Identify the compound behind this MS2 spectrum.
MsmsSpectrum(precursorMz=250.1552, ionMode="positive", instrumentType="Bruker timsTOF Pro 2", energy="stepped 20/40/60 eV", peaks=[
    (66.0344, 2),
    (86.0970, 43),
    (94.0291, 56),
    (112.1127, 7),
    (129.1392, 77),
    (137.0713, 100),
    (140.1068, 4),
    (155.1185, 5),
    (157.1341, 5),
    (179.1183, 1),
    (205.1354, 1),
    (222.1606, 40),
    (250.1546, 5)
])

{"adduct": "[M+H]+", "formula": "C13H19N3O2", "smiles": "CCCC1(C)C(=O)NCCN1C(=O)c1ccc[nH]1"}
